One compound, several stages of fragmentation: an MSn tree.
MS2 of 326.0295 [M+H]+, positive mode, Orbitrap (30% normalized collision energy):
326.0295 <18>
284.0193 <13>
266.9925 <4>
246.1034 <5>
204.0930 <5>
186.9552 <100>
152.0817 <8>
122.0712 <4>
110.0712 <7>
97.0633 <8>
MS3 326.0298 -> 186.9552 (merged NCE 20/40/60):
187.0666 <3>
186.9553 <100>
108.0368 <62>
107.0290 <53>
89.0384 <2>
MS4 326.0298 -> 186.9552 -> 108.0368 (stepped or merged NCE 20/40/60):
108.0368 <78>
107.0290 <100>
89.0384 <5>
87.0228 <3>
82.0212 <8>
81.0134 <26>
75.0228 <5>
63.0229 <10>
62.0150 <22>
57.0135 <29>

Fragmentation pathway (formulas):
C13H14BrFN3O+ -(C6H9N3O)-> C7H5BrF+ -(Br)-> C7H5F+
- Proposed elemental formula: C13H13BrFN3O
- Best-matching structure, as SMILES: CC(=O)N(Cc1cc(F)ccc1Br)c1cnn(C)c1
